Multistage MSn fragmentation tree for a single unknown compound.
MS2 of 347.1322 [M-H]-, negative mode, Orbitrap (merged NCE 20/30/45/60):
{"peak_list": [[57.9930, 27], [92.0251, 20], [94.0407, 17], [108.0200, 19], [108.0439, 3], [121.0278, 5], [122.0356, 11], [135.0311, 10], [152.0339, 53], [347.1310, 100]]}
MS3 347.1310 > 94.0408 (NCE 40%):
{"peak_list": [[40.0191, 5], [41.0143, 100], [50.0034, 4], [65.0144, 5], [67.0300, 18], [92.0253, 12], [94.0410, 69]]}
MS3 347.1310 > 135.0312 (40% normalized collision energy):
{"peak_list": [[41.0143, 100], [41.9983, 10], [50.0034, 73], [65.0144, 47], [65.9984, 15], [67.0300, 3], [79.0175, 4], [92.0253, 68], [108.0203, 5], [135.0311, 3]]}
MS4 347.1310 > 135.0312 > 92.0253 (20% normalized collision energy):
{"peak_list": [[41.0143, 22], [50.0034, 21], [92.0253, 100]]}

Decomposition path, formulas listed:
C17H17F2N4O2- -(C13H13F2NO2)-> C4H4N3-
C17H17F2N4O2- -(C12H14F2O)-> C5H3N4O- -(CHNO)-> C4H2N3-
FORMULA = C17H18F2N4O2
CLASS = Pyrimidines and pyrimidine derivatives
SMILES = O=C(NO)c1cnc(NC2(c3ccccc3)CCC(F)(F)CC2)nc1
